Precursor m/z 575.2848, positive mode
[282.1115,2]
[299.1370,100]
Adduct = [2M+Na]+
Formula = C15H20N2O3
Fragments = 299.1370 C15H20N2NaO3+
Instrument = Bruker timsTOF Pro 2
Collision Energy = 40 eV
Ccs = 253.8
